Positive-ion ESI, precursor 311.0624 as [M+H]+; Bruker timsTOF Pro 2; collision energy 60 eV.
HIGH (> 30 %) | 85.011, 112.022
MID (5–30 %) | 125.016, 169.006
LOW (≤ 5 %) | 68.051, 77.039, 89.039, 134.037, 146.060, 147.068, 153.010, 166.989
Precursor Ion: C14H16ClN2O2S+
Fragments: 169.006 C8H6ClO2+; 125.016 C7H6Cl+; 112.022 C5H6NS+
Formula: C14H15ClN2O2S
Groups: carboxylic acid; tertiary amine; benzene ring; thiazole; aryl chloride
Smiles: Cc1ncsc1CN(C)Cc1c(Cl)cccc1C(=O)O
